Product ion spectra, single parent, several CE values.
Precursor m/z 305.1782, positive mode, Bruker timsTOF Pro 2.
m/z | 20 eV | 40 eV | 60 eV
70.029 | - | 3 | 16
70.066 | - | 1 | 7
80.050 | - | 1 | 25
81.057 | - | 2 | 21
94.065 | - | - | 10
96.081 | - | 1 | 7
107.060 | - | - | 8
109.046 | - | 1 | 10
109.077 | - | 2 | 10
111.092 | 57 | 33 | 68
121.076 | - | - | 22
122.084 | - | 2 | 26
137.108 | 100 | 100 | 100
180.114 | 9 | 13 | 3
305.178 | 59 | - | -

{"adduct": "[M+H]+", "fragments": "180.114 C9H14N3O+; 137.108 C8H13N2+; 122.084 C7H10N2+; 121.076 C7H9N2+; 111.092 C6H11N2+; 94.065 C6H8N+; 80.050 C5H6N+; 70.029 C3H4NO+", "formula": "C16H21FN4O", "smiles": "Cc1nn(C)c(C)c1C(C)NC(=O)NCc1cccc(F)c1", "name": "1-[(3-fluorophenyl)methyl]-3-[1-(1,3,5-trimethyl-1H-pyrazol-4-yl)ethyl]urea"}
